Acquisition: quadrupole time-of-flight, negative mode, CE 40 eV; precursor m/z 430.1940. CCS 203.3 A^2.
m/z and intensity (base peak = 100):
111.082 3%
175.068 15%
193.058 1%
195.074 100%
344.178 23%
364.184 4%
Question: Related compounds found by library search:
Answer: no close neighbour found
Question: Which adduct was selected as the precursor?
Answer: [M+HCOO]-
Question: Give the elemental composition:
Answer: C19H26F3N3O2
Question: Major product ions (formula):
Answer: 364.184 C19H24F2N3O2-; 344.178 C19H23FN3O2-; 195.074 C10H9F2N2-; 175.068 C10H8FN2-; 111.082 C7H11O-
Question: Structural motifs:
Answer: amide, alcohol, pyrimidine, trifluoromethyl
Question: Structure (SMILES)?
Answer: Cc1nc2c(c(C(F)(F)F)n1)CC(C(=O)NCC1(CO)CCCCC1)CC2
